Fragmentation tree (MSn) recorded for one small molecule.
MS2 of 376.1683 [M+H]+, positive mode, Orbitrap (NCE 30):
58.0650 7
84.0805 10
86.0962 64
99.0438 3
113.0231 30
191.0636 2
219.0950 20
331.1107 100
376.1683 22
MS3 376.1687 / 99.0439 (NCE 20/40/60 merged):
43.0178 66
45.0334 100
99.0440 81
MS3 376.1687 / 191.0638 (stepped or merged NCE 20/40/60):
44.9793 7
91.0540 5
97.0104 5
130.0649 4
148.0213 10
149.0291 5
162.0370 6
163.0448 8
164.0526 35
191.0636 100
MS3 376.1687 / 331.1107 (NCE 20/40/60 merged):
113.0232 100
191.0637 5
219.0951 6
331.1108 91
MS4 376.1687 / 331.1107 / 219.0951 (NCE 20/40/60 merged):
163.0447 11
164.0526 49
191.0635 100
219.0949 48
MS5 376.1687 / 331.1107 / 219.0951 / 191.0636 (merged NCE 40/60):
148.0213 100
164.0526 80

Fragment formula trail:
C19H26N3O3S+, minus C14H19N3OS gives C5H7O2+
C19H26N3O3S+, minus C9H15NO3 gives C10H11N2S+
C19H26N3O3S+, minus C2H7N gives C17H19N2O3S+, minus C5H4O3 gives C12H15N2S+, minus C2H4 gives C10H11N2S+
1. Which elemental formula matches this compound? C19H25N3O3S
2. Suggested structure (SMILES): Cc1cc(C)c2nc(N(CCCN(C)C)C(=O)C3=COCCO3)sc2c1
